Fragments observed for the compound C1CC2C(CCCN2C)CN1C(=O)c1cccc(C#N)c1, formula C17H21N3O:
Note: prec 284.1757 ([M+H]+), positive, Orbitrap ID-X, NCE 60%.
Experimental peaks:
strong (>30%): 130.028
medium (5-30%): 44.049 58.065 84.080 96.080 110.096 120.044 130.040
weak (<5%): 67.054 70.065 79.054 82.065 92.049 97.088 102.034 124.112
